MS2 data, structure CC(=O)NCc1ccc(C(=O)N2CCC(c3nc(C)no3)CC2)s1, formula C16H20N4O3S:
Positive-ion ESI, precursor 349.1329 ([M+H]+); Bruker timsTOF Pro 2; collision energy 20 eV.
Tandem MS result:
strong (>30%): 182.028 [C8H8NO2S+] 290.096 [C14H16N3O2S+]
medium (5-30%): 278.097 [C13H16N3O2S+] 349.134 [C16H21N4O3S+]
weak (<5%): 112.023 [C5H6NS+] 194.093 [C9H12N3O2+]
CCS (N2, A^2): 186.5
